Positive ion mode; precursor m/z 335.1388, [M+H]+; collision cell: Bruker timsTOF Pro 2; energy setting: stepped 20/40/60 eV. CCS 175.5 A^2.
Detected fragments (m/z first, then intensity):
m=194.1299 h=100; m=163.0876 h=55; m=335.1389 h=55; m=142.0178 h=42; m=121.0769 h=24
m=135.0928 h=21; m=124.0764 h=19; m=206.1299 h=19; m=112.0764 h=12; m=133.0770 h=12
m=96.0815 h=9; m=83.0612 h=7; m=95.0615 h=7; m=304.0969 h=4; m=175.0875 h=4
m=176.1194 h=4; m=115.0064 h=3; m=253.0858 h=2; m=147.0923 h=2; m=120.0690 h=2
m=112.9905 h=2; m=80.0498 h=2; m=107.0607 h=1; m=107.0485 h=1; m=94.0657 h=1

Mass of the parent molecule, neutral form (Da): 334.1309
Write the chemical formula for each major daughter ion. 194.1299 C10H16N3O+, 142.0178 C5H5ClN3+, 121.0769 C7H9N2+
Identify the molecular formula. C15H19ClN6O
Hydrogen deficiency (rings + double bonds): 9
Suggested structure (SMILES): CN1C(=O)CCC(CNc2ncc(Cl)cn2)C1c1nccn1C
